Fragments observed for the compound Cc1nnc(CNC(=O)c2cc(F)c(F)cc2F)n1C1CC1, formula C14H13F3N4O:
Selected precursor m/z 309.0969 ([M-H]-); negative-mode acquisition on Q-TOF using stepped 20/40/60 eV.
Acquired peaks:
<mz>90.999 111.005 131.012 177.079 245.092 309.101</mz>
<y>13 100 93 14 6 4</y>
